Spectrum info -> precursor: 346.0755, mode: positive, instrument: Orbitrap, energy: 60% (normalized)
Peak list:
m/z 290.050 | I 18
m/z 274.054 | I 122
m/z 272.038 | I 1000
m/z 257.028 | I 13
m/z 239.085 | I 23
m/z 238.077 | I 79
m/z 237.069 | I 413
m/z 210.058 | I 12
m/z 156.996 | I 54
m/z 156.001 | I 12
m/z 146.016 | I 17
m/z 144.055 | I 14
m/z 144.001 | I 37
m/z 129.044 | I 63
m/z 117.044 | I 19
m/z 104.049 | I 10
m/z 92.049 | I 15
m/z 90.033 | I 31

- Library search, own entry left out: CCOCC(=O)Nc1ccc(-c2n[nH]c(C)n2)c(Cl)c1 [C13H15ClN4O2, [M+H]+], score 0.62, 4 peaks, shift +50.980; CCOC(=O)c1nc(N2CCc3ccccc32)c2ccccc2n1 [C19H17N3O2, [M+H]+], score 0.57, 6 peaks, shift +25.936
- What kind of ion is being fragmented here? [M+H]+
- Formula: C17H13ClFN3O2
- What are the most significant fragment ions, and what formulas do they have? 274.054 C14H10ClFN3+; 272.038 C14H8ClFN3+; 238.077 C14H9FN3+; 144.001 C6H4ClFN+; 129.044 C8H5N2+; 90.033 C6H4N+
- Structure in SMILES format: CCOC(=O)c1nc(Nc2ccc(F)c(Cl)c2)c2ccccc2n1
